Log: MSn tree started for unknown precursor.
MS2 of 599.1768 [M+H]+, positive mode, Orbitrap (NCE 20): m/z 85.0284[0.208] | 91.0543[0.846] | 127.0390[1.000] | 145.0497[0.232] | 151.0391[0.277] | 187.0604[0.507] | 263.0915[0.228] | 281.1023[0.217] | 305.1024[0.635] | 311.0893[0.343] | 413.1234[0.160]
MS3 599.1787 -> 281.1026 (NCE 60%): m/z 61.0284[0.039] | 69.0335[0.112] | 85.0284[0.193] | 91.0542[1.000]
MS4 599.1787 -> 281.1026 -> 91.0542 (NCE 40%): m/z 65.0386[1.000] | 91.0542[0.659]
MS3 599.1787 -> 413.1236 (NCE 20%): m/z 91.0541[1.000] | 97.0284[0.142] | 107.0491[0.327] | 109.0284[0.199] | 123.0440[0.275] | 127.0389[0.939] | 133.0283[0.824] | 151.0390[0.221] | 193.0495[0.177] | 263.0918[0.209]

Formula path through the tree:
C30H31O13+ -(C16H14O7)-> C14H17O6+ -(C7H10O6)-> C7H7+
C30H31O13+ -(C8H10O5)-> C22H21O8+
1. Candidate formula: C30H30O13
2. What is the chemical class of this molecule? Saccharolipids
3. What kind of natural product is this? Shikimates and Phenylpropanoids; Phenylethanoids (C6-C2); Phenylethanoids
4. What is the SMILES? O=C1C=CC(O)(CC(=O)OCC2OC(OC(=O)CC3(O)C=CC(=O)C=C3)C(OC(=O)Cc3ccccc3)C(O)C2O)C=C1
5. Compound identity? Jacaglabroside b
6. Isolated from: Jacaranda glabra
